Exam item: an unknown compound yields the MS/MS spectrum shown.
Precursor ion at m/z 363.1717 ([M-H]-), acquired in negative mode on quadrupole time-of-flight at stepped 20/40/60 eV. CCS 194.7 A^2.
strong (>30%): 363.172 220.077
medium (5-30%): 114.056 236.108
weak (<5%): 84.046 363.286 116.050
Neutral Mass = 364.1787
Precursor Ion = C22H23N2O3-
Fragments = 236.108 C16H14NO-, 220.077 C15H10NO-, 114.056 C5H8NO2-
Formula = C22H24N2O3
Rdbe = 12
Groups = amide, methoxy, benzene ring, indole
Smiles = COc1ccc(C(CNC(=O)C2CCOC2)c2c[nH]c3ccccc23)cc1
